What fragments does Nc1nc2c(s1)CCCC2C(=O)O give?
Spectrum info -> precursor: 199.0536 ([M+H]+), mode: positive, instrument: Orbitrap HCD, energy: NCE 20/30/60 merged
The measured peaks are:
S [over 30%]	153.0481
M [5 to 30%]	67.0540 94.0650 99.0261 111.0262 126.0371 199.0537
W [up to 5%]	95.0490
